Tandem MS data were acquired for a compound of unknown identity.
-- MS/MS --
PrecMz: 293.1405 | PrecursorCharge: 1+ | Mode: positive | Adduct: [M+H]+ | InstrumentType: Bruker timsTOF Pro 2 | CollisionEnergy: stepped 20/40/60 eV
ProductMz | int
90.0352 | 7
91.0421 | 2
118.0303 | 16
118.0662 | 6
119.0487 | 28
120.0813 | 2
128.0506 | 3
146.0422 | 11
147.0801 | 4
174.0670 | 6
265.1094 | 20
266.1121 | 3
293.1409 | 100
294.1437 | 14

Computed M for [M+H]+: 293.1405 - 1.0073 = 292.1332
Formula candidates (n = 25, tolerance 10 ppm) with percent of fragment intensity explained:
C14H17FN4O2 -1.1 ppm, 54%
C17H16N4O +2.8 ppm, 52%
C14H20N4OS -8.8 ppm, 36%
Equal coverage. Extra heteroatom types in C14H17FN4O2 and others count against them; C17H16N4O stands (+2.8 ppm, RDBE 12).
Fragment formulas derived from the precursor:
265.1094 C15H13N4O+, loss of ethylene (C2H4)
174.0670 C9H8N3O+, loss of C8H9N
118.0662 C8H8N+, loss of C9H9N3O
118.0303 C7H4NO+, loss of C10H13N3
90.0352 C6H4N+, loss of C11H13N3O
Top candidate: 5-(2,3-dihydro-1H-indole-1-carbonyl)-1-ethyl-1H-1,2,3-benzotriazole, C17H16N4O, SMILES CCn1nnc2cc(C(=O)N3CCc4ccccc43)ccc21
